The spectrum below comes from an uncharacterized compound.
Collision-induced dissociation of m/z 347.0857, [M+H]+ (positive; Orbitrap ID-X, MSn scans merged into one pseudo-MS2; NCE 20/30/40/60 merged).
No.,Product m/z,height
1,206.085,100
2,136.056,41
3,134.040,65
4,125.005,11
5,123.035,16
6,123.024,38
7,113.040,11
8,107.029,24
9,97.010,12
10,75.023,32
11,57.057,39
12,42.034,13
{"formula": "C17H15FN2O3S", "smiles": "CN(C)c1oc(-c2ccccc2F)nc1S(=O)(=O)c1ccccc1"}
